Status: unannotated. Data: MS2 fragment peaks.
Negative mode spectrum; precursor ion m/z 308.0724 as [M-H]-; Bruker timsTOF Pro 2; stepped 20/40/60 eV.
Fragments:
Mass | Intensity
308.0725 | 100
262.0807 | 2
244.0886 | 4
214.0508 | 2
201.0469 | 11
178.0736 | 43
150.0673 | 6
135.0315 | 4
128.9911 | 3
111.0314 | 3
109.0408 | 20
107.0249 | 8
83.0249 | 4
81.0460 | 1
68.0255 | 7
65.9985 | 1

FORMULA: C13H13ClFN5O
SMILES: O=C(NC1CNCC1n1ccnn1)c1ccc(F)cc1Cl
